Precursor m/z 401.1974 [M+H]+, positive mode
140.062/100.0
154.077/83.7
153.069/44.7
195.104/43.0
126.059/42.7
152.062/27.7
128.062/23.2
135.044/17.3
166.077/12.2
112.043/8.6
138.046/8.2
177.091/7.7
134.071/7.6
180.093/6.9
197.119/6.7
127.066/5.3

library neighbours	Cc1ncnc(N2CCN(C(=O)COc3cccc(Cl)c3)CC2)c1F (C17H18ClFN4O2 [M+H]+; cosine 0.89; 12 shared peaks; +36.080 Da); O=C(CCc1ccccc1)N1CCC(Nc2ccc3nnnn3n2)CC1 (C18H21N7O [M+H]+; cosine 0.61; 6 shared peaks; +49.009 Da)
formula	C21H25FN4O3
smiles	c1(N2CCN(C(=O)COc3cccc4c3OC(C)(C)C4)CC2)ncnc(C)c1F
instrument	Orbitrap ID-X
collision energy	NCE 60%
